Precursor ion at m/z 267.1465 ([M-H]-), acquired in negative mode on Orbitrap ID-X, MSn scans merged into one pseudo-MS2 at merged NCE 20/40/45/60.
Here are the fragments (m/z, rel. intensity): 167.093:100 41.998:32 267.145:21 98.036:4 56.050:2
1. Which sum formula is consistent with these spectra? C12H20N4O3
2. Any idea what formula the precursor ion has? C12H19N4O3-
3. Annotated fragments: 167.093 C7H11N4O-; 98.036 C3H4N3O-; 41.998 CNO-
4. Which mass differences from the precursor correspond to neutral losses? C5H8O2 (a Boc group, as isobutene + CO2) to 167.093
5. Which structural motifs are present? carbamate; piperidine
6. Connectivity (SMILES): CC(C)(C)OC(=O)N1CCCC(c2n[nH]c(=O)[nH]2)C1
